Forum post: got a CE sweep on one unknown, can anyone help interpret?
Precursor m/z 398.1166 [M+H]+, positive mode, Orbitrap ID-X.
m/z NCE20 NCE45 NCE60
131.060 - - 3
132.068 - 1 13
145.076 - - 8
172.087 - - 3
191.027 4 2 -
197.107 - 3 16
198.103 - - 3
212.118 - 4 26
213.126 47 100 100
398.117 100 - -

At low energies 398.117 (C20H20N3O4S+) dominates the spectrum; 213.126 (C13H15N3+) does so at high energies.
1. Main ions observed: 213.126 C13H15N3+, 212.118 C13H14N3+, 197.107 C13H13N2+
2. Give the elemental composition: C20H19N3O4S
3. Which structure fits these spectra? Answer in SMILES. O=S(=O)(Nc1ccccc1-c1cn2c(n1)CCCC2)c1ccc2c(c1)OCO2
